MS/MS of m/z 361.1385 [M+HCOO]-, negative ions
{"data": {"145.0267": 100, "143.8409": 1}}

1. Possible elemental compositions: C16H23F2O2P (-0.2 ppm), C10H25N2O7P (+1.1 ppm), C15H19F3N2O2 (+1.4 ppm), C18H18F2N2O (+5.0 ppm), C14H27Cl2FO2 (+9.8 ppm); 43 CHNOPSFCl formulas within 10 ppm
2. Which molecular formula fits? C15H19F3N2O2
3. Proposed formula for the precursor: C16H20F3N2O4-
4. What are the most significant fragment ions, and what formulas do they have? 145.0267 C7H4F3-
5. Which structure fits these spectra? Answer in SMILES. O=C(NCCc1cc(F)c(F)c(F)c1)N1CCCC(CO)C1
6. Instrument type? Bruker timsTOF Pro 2
7. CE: 60 eV
8. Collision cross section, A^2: 178.6
